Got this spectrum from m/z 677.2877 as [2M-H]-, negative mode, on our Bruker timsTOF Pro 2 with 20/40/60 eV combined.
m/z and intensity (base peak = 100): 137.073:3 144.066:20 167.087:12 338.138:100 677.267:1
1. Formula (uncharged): C20H21NO4
2. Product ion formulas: 338.138 C20H20NO4-; 167.087 C13H11-; 144.066 C6H10NO3-
3. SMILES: O=C(O)CC1CN(C(=O)C(c2ccccc2)c2ccccc2)CCO1
